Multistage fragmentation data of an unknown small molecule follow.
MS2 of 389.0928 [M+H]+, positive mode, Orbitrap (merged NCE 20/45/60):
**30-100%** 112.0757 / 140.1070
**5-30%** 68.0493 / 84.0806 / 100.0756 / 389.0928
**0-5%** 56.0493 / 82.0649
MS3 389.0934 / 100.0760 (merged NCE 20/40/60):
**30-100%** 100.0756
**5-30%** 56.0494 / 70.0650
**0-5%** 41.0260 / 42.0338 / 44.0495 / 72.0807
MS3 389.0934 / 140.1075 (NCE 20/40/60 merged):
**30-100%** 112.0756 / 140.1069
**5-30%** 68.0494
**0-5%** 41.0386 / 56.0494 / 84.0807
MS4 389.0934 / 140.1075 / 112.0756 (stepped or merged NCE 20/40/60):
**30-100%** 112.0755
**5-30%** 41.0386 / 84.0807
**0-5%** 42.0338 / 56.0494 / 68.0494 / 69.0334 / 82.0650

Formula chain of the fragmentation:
C16H22ClN2O5S+, minus C11H12ClNO4S gives C5H10NO+
C16H22ClN2O5S+, minus C8H8ClNO4S gives C8H14NO+, minus C2H4 gives C6H10NO+
1. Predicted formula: C16H21ClN2O5S
2. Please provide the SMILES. Cc1c(Cl)cc(C(=O)O)cc1S(=O)(=O)NCC1(N2CCOCC2)CC1
3. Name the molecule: 3-chloro-4-methyl-5-({[1-(morpholin-4-yl)cyclopropyl]methyl}sulfamoyl)benzoic acid
